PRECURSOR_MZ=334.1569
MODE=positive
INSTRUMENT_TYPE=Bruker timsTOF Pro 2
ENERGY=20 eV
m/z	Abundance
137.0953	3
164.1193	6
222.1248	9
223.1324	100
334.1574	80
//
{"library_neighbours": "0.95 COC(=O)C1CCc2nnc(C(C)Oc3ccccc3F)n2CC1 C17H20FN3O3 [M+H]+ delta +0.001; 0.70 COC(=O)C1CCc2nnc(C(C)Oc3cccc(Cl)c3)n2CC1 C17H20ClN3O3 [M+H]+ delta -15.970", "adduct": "[M+H]+", "formula": "C17H20FN3O3", "precursor_ion": "C17H21FN3O3+", "smiles": "COC(=O)C1CCc2nnc(C(C)Oc3ccc(F)cc3)n2CC1", "name": "methyl 3-[1-(4-fluorophenoxy)ethyl]-5H,6H,7H,8H,9H-[1,2,4]triazolo[4,3-a]azepine-7-carboxylate"}
